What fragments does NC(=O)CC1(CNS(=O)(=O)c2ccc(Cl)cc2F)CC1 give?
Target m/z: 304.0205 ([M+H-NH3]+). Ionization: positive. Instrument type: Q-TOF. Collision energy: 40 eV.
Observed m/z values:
m/z       RA        label
95.048    4         C6H7O+
108.985   5
116.992   14
128.991   100       C6H3ClF+
144.986   87
156.997   14        C6H5O3S+
160.071   2
192.953   23        C6H3ClFO2S+
